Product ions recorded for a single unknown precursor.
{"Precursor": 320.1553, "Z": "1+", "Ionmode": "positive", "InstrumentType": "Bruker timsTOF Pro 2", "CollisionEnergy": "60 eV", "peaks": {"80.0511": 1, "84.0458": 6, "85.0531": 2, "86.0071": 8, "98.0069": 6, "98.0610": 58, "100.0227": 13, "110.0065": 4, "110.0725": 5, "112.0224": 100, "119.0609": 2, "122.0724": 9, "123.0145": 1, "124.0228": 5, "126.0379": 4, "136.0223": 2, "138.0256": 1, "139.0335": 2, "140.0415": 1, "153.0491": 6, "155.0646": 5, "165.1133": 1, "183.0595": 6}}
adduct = [M+H]+
formula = C15H21N5OS
smiles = Cn1c(CN2CCOC(c3nccs3)C2)nnc1C1CCC1
name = 4-[(5-cyclobutyl-4-methyl-4H-1,2,4-triazol-3-yl)methyl]-2-(1,3-thiazol-2-yl)morpholine
